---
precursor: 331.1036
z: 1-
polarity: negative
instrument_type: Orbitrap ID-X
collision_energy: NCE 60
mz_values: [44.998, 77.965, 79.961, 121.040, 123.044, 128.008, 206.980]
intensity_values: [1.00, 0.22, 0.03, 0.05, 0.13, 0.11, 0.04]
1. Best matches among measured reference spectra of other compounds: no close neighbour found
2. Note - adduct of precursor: [M+HCOO]-
3. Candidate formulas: C9H14F4N4O2 (+0.4 ppm), C9H23ClN4S2 (+0.5 ppm), C13H18O7 (+0.5 ppm); 17 CHNOPSFCl formulas within 5 ppm
4. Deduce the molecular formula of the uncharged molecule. C13H18O7
5. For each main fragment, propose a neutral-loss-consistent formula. 123.044 C7H7O2-; 44.998 CHO2-
